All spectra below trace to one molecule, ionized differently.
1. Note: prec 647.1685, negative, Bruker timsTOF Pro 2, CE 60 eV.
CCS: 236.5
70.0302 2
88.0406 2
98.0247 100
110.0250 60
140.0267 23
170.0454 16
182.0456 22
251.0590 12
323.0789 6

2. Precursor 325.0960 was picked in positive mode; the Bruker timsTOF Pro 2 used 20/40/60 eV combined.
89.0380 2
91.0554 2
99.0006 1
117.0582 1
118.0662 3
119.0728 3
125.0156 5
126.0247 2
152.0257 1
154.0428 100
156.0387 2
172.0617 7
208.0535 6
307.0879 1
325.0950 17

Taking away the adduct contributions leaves 324.0879 from 647.1685 as [2M-H]-, 324.0887 from 325.0960 as [M+H]+.
1. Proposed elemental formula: C15H17ClN2O4
2. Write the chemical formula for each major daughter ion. from the [M+H]+ precursor, 208.0535 C11H11ClNO+, 172.0617 C7H10NO4+, 154.0428 C8H9ClN+, 125.0156 C7H6Cl+
3. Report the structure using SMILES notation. Cc1ccc(Cl)cc1N1CC(C(=O)NCCC(=O)O)CC1=O
4. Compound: 3-{[1-(5-chloro-2-methylphenyl)-5-oxopyrrolidin-3-yl]formamido}propanoic acid
